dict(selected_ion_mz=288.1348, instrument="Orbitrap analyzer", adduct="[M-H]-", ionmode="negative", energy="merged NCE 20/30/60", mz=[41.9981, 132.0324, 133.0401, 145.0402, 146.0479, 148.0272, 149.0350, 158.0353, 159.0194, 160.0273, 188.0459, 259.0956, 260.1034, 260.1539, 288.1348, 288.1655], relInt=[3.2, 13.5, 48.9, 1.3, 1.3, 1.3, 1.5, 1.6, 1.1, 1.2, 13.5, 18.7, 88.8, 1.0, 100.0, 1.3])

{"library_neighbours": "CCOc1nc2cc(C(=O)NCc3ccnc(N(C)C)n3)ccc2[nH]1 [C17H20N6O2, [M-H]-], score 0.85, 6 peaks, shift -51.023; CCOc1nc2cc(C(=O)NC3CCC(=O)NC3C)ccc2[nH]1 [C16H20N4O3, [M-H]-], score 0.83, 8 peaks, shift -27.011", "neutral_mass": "289.1426", "candidate_formulas": "C12H23ClF3NO (+0.2 ppm), C13H21F2N3S (-1.2 ppm), C15H19N3O3 (-2.0 ppm), C8H16FN9O2 (+3.4 ppm); 11 CHNOPSFCl formulas within 5 ppm", "formula": "C15H19N3O3", "fragments": "260.1034 C13H14N3O3-, 259.0956 C13H13N3O3-, 188.0459 C9H6N3O2-, 133.0401 C7H5N2O-, 132.0324 C7H4N2O-, 41.9981 CNO-", "neutral_losses": "C2H4 (ethylene) to 260.1034", "diagnostic_ions": "41.9981 = cyanate", "smiles": "CCOc1nc2ccc(C(=O)NCC3CCCO3)cc2[nH]1"}
